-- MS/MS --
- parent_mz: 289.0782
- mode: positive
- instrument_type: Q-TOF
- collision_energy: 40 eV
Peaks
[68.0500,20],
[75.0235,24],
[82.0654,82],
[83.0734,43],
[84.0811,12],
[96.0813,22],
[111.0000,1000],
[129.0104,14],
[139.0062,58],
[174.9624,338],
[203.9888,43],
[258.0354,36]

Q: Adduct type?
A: [M+H]+
Q: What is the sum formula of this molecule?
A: C12H17ClN2O2S
Q: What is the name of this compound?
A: {[1-(3-chlorobenzenesulfonyl)pyrrolidin-3-yl]methyl}(methyl)amine
Q: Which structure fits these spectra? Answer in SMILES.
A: CNCC1CCN(S(=O)(=O)c2cccc(Cl)c2)C1
